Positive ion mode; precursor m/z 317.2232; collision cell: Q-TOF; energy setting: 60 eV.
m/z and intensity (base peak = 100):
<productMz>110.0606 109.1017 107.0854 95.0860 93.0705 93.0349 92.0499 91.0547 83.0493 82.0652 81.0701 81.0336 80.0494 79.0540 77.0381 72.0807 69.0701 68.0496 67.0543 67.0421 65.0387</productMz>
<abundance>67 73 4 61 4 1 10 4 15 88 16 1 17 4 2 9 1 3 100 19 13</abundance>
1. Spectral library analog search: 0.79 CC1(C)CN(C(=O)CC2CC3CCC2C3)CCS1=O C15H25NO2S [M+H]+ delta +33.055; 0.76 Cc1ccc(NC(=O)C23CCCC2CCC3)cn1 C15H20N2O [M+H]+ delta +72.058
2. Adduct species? [M+H]+
3. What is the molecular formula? C19H28N2O2
4. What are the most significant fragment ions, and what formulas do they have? 109.1017 C8H13+, 82.0652 C5H8N+, 67.0543 C5H7+
5. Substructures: amide, tertiary amine, pyrrolidine, furan
6. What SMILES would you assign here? O=C(CC1CC2CCC1C2)NCC(c1ccco1)N1CCCC1
7. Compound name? 2-{bicyclo[2.2.1]heptan-2-yl}-N-[2-(furan-2-yl)-2-(pyrrolidin-1-yl)ethyl]acetamide
